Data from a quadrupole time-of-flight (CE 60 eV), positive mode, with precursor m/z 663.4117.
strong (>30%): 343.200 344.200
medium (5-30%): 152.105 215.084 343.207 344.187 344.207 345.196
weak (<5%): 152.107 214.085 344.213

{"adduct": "[2M+Na]+", "formula": "C18H28N2O3", "smiles": "c1ccc(CC(C)NC(=O)N2CCC(OCC)CC2)cc1OC", "name": "4-ethoxy-N-[1-(3-methoxyphenyl)propan-2-yl]piperidine-1-carboxamide"}
